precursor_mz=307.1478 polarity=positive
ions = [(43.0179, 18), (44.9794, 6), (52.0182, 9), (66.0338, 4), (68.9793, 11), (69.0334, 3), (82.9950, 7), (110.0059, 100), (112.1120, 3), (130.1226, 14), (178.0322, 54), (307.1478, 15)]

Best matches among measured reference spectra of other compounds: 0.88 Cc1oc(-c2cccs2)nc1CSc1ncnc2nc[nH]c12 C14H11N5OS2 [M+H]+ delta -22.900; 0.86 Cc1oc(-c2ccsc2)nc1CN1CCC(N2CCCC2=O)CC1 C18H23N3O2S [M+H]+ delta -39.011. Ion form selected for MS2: [M+H]+. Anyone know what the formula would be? C16H22N2O2S. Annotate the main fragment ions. 178.0322 C9H8NOS+; 130.1226 C7H16NO+; 82.9950 C4H3S+; 52.0182 C3H2N+; 43.0179 C2H3O+. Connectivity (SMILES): Cc1oc(-c2cccs2)nc1CN1CCCC(CCO)C1. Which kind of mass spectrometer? Orbitrap ID-X, MSn scans merged into one pseudo-MS2. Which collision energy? merged NCE 20/30/40/60.
